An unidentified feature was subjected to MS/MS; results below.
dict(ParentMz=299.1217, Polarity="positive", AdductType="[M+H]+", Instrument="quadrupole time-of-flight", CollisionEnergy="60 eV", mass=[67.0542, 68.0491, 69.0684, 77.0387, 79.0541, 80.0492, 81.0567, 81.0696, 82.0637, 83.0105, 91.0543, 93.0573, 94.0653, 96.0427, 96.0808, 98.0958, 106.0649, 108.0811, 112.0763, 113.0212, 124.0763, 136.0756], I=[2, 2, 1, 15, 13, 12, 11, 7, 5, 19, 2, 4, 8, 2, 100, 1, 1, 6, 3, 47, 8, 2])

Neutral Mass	298.1140
Fragments	113.0212 C3H4F3O+; 96.0808 C6H10N+; 94.0653 C6H8N+; 83.0105 C2H2F3+; 81.0567 C5H7N+; 80.0492 C5H6N+; 79.0541 C6H7+; 77.0387 C6H5+
Formula	C11H17F3N2O4
Smiles	NC(=O)CC1(O)CCCN(C(=O)COCC(F)(F)F)C1
Name	2-{3-hydroxy-1-[2-(2,2,2-trifluoroethoxy)acetyl]piperidin-3-yl}acetamide
